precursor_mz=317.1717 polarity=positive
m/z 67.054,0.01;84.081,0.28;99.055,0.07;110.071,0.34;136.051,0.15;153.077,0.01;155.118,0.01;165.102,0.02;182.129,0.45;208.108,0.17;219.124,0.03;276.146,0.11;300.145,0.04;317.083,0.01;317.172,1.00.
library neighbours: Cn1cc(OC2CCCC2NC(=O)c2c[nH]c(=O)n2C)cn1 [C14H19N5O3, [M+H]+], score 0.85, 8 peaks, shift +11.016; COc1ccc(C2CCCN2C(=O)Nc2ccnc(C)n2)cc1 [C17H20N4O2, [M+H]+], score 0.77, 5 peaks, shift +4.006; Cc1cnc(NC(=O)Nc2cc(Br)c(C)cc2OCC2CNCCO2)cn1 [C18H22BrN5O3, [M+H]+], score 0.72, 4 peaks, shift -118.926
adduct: [M+H]+
neutral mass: 316.1648
candidate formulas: C15H20N6O2 (-1.1 ppm), C12H26F2N2O3S (+3.8 ppm), C9H26Cl2N8 (-4.2 ppm); 13 CHNOPSFCl formulas within 5 ppm
formula: C15H20N6O2
fragments: 300.145 C15H18N5O2+; 208.108 C10H14N3O2+; 182.129 C9H16N3O+; 136.051 C6H6N3O+; 110.071 C5H8N3+; 99.055 C4H7N2O+; 84.081 C5H10N+
neutral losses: H3N (ammonia) to 300.145
smiles: Cc1ncc(NC(=O)NC2CCCC2Oc2cnn(C)c2)cn1
instrument: Orbitrap ID-X
collision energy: 15% (normalized)
